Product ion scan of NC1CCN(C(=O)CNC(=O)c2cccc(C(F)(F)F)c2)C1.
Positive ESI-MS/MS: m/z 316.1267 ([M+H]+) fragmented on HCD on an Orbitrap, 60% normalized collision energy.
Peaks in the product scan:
Small peaks (<5%): 99.091 97.075 68.049
Mid-size peaks (5-30%): 145.025
Big peaks (>30%): 173.020 87.091 70.065
